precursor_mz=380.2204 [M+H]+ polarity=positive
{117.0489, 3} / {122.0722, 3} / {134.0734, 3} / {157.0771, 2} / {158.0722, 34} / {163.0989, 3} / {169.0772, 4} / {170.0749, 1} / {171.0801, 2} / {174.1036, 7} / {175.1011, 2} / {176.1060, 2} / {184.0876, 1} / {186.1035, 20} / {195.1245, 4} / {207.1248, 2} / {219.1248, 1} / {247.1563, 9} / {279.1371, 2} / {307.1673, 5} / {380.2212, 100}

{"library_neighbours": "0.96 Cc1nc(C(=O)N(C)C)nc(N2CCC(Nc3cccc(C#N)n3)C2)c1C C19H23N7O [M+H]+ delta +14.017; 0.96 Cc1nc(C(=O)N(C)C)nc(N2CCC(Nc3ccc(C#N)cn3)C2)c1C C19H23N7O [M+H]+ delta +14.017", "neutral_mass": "379.2121", "formula": "C20H25N7O", "fragments": "307.1673 C17H19N6+; 247.1563 C13H19N4O+; 195.1245 C9H15N4O+; 186.1035 C11H12N3+; 174.1036 C10H12N3+; 169.0772 C11H9N2+; 158.0722 C9H8N3+", "groups": "amide, nitrile, pyridine, pyrrolidine, pyrimidine", "smiles": "c1(C)cc(C#N)cc(NC2CCN(c3nc(C(=O)N(C)C)nc(C)c3C)C2)n1", "instrument": "Bruker timsTOF Pro 2", "collision_energy": "stepped 20/40/60 eV", "ccs": "194.8"}
